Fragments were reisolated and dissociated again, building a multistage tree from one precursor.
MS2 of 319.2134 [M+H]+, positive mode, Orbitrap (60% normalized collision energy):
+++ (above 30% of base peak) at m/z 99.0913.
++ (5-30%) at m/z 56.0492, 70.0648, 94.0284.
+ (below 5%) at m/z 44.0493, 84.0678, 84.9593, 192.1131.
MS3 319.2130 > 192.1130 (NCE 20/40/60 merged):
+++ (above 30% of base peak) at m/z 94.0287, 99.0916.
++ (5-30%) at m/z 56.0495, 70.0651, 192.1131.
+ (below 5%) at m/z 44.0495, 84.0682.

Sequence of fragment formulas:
C17H27N4O2+ -(C7H13NO)-> C10H14N3O+
Top-ranked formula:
C17H26N4O2
Can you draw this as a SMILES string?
C(=O)(c1ccc[nH]1)N1CCN(CC(=O)N2CCCCC2C)CC1
